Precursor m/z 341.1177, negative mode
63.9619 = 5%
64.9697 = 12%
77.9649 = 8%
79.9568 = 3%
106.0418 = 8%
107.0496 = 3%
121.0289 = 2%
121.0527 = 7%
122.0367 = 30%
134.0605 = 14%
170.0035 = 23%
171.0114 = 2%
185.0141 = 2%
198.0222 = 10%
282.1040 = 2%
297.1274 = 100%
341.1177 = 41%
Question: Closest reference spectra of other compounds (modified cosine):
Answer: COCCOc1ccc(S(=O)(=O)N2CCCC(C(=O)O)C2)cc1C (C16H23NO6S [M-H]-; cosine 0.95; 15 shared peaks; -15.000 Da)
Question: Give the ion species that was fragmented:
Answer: [M-H]-
Question: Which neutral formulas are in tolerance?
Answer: C15H22N2O5S (+0.1 ppm), C10H21Cl2FN8 (-0.1 ppm), C14H28FO2PS2 (-0.8 ppm); 38 CHNOPSFCl formulas within 5 ppm
Question: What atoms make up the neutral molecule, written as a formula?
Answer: C15H22N2O5S
Question: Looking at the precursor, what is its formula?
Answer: C15H21N2O5S-
Question: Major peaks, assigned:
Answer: 297.1274 C14H21N2O3S-; 170.0035 C7H6O3S-; 64.9697 HO2S-
Question: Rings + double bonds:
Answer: 6
Question: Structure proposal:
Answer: COc1ccc(S(=O)(=O)N2CCCN(CC(=O)O)CC2)cc1C
Question: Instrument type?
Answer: Orbitrap ID-X
Question: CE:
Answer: NCE 20/30/60 merged
